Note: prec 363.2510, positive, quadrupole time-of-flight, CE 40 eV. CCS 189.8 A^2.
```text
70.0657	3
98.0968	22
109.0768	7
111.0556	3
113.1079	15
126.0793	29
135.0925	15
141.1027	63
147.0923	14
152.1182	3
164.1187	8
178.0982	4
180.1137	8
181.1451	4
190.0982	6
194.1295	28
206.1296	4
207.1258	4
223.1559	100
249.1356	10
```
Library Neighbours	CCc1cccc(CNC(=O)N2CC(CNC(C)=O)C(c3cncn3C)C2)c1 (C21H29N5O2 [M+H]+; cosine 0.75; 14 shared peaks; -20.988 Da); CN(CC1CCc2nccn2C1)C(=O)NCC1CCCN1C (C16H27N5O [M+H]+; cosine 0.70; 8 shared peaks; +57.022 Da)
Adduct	[M+H]+
Formula	C18H30N6O2
Rdbe	7
Smiles	CC(=O)NCC1CN(C(=O)NCC2(N(C)C)CC2)CC1c1cncn1C
